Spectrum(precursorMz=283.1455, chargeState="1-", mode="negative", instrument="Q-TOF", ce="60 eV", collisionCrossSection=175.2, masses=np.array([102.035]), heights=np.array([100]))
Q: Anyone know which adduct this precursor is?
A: [M-H]-
Q: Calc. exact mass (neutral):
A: 284.1525
Q: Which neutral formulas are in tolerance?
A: C17H20N2O2 (+1.1 ppm), C9H24N4O4S (+3.3 ppm), C12H20F4N2O (+5.6 ppm), C10H25N2O5P (+9.4 ppm); 24 CHNOPSFCl formulas within 10 ppm
Q: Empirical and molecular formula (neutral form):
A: C17H20N2O2
Q: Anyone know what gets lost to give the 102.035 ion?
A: C10H15NO2
Q: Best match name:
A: 3-cyano-N-({5-oxaspiro[3.5]nonan-8-yl}methyl)benzamide
Q: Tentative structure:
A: N#Cc1cccc(C(=O)NCC2CCOC3(CCC3)C2)c1
